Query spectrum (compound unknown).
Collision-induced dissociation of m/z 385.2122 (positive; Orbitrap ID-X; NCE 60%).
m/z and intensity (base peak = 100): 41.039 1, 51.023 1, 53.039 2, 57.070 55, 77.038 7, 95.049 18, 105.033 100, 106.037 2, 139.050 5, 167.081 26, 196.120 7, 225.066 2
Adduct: [M+H]+
Formula: C22H28N2O4
Smiles: C(C)Oc1cc(NC(=O)C(C)(C)C)c(OCC)cc1NC(=O)c1ccccc1
